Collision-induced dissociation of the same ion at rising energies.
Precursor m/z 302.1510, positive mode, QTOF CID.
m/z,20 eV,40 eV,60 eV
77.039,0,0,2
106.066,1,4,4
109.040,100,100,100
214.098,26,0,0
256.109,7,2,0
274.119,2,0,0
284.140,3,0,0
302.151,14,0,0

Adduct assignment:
[M+H]+
Fragmentation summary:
214.098 C12H12N3O+, 109.040 C5H5N2O+
Write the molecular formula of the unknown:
C16H19N3O3
Give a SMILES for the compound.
CCOC(=O)CCc1ccc(NC(=O)c2cc(C)n[nH]2)cc1
